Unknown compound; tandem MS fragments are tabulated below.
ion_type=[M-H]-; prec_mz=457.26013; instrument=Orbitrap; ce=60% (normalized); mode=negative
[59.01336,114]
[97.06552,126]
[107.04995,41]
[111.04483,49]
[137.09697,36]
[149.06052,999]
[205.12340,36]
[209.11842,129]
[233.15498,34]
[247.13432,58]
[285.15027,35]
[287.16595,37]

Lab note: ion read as [M-H]-, so M = 457.26013 + 1.0073 = 458.2674 Da.
For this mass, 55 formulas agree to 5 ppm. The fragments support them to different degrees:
C20H38N6O4S -0.3 ppm, 98%
C27H38O6 +1.2 ppm, 100%
C25H40F2O3S +1.7 ppm, 98%
C19H36FN8O2P -1.9 ppm, 100%
Tie-break: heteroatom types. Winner C27H38O6 (+1.2 ppm, RDBE 9); runner-up C19H36FN8O2P needs more element kinds.
Which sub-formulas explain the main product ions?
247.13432 C15H19O3-, loss of C12H18O3
209.11842 C12H17O3-, loss of C15H20O3
149.06052 C9H9O2-, loss of C18H28O4
97.06552 C6H9O-, loss of C21H28O5
59.01336 C2H3O2-, loss of C25H34O4; acetate or sugar cross-ring ion
Name: lucidenic acid A; Formula: C27H38O6; SMILES: CC(CCC(=O)O)C1CC(=O)C2(C)C3=C(C(=O)CC12C)C1(C)CCC(=O)C(C)(C)C1CC3O
Identify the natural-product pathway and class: Terpenoids > Triterpenoids > Lanostane, Tirucallane and Euphane triterpenoids
